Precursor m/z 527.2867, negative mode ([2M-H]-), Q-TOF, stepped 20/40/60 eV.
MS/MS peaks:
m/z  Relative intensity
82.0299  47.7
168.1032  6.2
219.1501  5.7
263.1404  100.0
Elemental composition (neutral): C14H20N2O3
Inferred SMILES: Cc1cc(CN2C(C(=O)O)CC3CCCCC32)no1
